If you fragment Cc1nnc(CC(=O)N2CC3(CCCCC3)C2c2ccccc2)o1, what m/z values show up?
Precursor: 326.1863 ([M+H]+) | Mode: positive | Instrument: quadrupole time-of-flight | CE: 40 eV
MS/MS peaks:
91.0549 8
97.0404 13
117.0703 15
125.0353 100
129.0704 7
142.0619 9
143.0864 8
154.0619 29
